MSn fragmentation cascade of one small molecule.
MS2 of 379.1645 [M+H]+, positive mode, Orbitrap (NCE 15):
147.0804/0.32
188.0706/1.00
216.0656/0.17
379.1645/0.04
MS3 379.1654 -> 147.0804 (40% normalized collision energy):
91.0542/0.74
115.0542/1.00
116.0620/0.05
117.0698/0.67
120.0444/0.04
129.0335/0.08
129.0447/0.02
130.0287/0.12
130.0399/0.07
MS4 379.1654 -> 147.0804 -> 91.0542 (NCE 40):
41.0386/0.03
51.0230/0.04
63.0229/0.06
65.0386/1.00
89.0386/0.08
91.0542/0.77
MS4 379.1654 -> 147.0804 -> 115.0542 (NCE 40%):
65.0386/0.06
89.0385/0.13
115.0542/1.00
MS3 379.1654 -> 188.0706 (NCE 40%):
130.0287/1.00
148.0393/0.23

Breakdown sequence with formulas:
C22H23N2O4+ -(C12H12N2O3)-> C10H11O+ -(C3H4O)-> C7H7+
C22H23N2O4+ -(C12H12N2O3)-> C10H11O+ -(CH4O)-> C9H7+
C22H23N2O4+ -(C11H13NO2)-> C11H10NO2+
MolecularFormula: C22H22N2O4. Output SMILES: CC(C)(C(=O)NCc1cccc2c1CCOC2)N1C(=O)c2ccccc2C1=O.
